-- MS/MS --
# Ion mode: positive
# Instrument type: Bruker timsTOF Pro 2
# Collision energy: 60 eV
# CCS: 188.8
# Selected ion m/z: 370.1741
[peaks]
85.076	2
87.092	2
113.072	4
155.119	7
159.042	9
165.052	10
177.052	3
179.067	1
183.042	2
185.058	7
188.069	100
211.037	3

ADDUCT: [M+H]+
FORMULA: C18H22F3N3O2
SMILES: CN1C(=O)CCC(C(=O)N2CCNCC2)C1c1ccc(C(F)(F)F)cc1
